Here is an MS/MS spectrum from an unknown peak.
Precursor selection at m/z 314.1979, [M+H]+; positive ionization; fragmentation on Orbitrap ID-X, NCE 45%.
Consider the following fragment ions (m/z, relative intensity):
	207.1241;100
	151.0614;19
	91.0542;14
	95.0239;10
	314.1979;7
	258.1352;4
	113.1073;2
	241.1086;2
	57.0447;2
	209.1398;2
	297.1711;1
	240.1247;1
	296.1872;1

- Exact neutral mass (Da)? 313.1903
- Fragment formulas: 258.1352 C13H16N5O+; 207.1241 C10H15N4O+; 151.0614 C6H7N4O+; 91.0542 C7H7+
- Candidate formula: C17H23N5O
- Compound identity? 4-AMINO-N-BENZYL-2-[BUTYL(METHYL)AMINO]PYRIMIDINE-5-CARBOXAMIDE
- Inferred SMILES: CCCCN(C)c1ncc(C(=O)NCc2ccccc2)c(N)n1
